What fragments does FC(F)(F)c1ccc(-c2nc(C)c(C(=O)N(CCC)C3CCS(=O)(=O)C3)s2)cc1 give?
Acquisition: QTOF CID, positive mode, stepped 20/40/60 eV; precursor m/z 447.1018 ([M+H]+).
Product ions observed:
high: 270.020; 447.102 | mid: 70.995; 162.022; 172.037; 188.999; 242.025; 244.038; 272.017 | low: 119.017; 200.999; 257.048; 286.050; 329.093; 355.108
CCS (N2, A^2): 205.7
